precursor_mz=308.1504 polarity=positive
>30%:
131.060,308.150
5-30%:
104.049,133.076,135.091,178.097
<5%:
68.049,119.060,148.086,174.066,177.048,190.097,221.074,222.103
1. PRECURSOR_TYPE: [M+H]+
2. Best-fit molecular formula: C17H17N5O
3. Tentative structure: Cc1cc(C(=O)NCc2nc3ccccc3[nH]2)nc(C2CC2)n1
4. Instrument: Orbitrap ID-X
5. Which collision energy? merged NCE 20/45/60
